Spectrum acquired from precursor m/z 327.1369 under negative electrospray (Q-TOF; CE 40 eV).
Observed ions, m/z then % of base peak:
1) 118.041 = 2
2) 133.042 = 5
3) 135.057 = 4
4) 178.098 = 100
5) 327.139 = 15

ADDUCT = [M-H]-
FORMULA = C16H17FN6O
GROUPS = nitrile; pyridine; pyrrolidine; pyrimidine; aryl fluoride
SMILES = CN(C)c1nc(O)cc(C2CCN(c3ncc(C#N)cc3F)C2)n1
